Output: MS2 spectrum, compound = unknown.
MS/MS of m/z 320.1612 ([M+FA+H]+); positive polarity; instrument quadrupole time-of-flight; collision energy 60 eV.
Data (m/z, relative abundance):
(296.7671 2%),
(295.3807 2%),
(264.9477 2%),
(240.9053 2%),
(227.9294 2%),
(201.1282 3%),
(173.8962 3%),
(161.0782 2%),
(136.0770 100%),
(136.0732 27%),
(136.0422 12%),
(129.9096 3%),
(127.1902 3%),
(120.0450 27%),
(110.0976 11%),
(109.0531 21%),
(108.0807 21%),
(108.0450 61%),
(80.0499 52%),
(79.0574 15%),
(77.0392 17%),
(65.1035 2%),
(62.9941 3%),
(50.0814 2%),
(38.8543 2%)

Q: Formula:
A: C15H19N3O2
Q: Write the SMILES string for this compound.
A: c1(C(=O)NC(C)C)ccccc1NCc1cc(C)on1
